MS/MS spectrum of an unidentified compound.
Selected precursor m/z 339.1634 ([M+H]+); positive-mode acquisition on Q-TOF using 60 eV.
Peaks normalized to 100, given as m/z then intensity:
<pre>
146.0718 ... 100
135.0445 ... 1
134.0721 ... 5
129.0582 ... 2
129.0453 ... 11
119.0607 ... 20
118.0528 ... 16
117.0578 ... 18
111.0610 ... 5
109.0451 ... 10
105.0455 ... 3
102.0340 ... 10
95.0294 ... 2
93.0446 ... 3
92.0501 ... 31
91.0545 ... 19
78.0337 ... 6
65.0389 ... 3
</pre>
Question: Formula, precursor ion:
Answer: C16H21F2N4O2+
Question: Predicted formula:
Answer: C16H20F2N4O2
Question: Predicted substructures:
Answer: amide, alcohol, pyridine, pyrazole
Question: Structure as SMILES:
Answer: Cc1nn(CC(=O)NCC2(O)CCC(F)(F)CC2)c2ncccc12
Question: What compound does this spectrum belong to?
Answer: N-[(4,4-difluoro-1-hydroxycyclohexyl)methyl]-2-{3-methyl-1H-pyrazolo[3,4-b]pyridin-1-yl}acetamide
